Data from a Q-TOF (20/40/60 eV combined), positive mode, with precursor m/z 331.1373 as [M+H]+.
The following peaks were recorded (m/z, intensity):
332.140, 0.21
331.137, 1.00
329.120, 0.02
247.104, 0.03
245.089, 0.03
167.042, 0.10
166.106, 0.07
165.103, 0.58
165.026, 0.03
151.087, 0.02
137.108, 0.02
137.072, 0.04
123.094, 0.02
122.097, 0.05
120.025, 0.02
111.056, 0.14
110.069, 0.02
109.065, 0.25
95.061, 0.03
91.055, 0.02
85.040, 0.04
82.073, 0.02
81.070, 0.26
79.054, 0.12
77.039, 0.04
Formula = C17H16F2N4O
Smiles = Cc1nnc(C23CCCC2CN(c2c(F)cc(C#N)cc2F)C3)o1
Name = 4-[(3aR,6aR)-3a-(5-methyl-1,3,4-oxadiazol-2-yl)-octahydrocyclopenta[c]pyrrol-2-yl]-3,5-difluorobenzonitrile
